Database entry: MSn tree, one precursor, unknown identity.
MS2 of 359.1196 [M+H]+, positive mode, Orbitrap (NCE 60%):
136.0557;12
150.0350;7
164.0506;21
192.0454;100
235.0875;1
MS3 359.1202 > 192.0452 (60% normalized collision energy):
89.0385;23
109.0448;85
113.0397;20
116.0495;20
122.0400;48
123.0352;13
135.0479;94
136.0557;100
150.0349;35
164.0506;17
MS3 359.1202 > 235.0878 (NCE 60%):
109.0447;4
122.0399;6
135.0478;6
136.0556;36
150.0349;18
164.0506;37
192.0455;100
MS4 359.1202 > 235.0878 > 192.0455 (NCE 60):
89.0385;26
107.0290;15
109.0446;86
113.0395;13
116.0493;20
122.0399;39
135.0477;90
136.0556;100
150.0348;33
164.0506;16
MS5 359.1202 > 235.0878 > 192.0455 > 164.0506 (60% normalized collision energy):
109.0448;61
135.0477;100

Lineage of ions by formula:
C19H17F2N2O3+ -(C9H10FNO)-> C10H7FNO2+
C19H17F2N2O3+ -(C7H5FO)-> C12H12FN2O2+ -(C2H5N)-> C10H7FNO2+ -(CO)-> C9H7FNO+
1. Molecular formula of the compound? C19H16F2N2O3
2. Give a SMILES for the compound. O=C1CCc2cc(C(=O)N3CCOc4cccc(F)c4C3)c(F)cc2N1
